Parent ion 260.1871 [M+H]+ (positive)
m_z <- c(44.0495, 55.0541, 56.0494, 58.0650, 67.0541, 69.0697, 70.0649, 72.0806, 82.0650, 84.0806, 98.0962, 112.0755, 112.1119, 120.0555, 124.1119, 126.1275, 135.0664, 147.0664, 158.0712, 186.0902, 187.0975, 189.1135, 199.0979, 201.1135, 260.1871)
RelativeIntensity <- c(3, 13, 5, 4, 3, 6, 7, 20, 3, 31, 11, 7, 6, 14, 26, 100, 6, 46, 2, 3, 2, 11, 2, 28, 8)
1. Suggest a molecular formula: C14H21N5
2. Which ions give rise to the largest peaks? 201.1135 C11H13N4+; 147.0664 C7H7N4+; 126.1275 C8H16N+; 124.1119 C8H14N+; 120.0555 C6H6N3+; 84.0806 C5H10N+; 72.0806 C4H10N+; 55.0541 C4H7+
3. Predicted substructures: tertiary amine, pyridine, pyrrolidine, imidazole
4. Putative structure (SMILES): CCCN1CCC(CNc2nccc3[nH]cnc23)C1
5. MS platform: Orbitrap ID-X
6. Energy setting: 45% (normalized)
